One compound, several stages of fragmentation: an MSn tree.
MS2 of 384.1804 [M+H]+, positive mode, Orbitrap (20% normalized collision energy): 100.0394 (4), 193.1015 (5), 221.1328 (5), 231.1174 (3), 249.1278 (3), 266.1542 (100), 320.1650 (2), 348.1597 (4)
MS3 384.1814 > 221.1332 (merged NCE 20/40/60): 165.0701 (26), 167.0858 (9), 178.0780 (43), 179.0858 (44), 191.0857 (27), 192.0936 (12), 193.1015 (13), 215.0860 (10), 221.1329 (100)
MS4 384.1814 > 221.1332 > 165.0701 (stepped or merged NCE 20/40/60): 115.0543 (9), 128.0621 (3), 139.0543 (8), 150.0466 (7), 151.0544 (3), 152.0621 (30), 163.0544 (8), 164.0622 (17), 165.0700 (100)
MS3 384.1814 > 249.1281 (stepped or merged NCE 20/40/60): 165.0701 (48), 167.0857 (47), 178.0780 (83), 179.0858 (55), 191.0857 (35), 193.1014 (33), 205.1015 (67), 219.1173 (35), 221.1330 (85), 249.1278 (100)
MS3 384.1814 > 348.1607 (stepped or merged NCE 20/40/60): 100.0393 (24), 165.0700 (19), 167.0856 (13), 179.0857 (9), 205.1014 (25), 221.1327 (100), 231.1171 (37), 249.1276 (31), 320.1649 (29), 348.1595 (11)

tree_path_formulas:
C22H26NO5+ -(C5H9NO5)-> C17H17+ -(C4H8)-> C13H9+
C22H26NO5+ -(C4H9NO4)-> C18H17O+
C22H26NO5+ -(H4O2)-> C22H22NO3+
Formula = C22H25NO5
Smiles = CC(CC(Cc1ccc(-c2ccccc2)cc1)NC(=O)CCC(=O)O)C(=O)O
Name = Sacubitrilat
